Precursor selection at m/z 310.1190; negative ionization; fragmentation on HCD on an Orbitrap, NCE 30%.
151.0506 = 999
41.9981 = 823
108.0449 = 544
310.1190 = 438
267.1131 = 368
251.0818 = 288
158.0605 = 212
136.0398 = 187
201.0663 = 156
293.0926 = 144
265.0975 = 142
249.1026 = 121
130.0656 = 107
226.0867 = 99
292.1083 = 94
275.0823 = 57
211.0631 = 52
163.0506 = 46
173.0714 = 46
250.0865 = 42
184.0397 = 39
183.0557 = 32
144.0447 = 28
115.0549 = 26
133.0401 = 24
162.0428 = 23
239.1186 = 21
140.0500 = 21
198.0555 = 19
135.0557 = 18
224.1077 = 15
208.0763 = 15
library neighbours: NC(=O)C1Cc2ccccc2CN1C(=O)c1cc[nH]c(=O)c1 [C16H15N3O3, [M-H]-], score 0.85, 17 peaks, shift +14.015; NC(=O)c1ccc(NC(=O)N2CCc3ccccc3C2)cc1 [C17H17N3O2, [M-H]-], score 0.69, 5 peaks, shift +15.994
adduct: [M-H]-
neutral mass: 311.1270
formula: C17H17N3O3
groups: amide; benzene ring; pyridine
smiles: Cc1cc(C(=O)N2Cc3ccccc3CC2C(N)=O)cc(=O)[nH]1
